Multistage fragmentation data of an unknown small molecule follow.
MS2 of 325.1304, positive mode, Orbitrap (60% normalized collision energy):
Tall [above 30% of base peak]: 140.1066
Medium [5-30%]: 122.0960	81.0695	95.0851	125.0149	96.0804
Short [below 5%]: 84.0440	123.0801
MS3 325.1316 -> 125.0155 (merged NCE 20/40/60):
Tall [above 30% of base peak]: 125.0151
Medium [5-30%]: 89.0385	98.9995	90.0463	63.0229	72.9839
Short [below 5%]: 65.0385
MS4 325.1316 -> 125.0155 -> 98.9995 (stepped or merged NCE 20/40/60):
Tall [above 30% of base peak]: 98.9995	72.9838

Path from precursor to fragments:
C16H22ClN2O3+ -(C9H16N2O3)-> C7H6Cl+ -(C2H2)-> C5H4Cl+
{"adduct": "[M+H]+", "formula": "C16H21ClN2O3", "smiles": "O=C(O)CCC1CCCCN1C(=O)NCc1cccc(Cl)c1"}
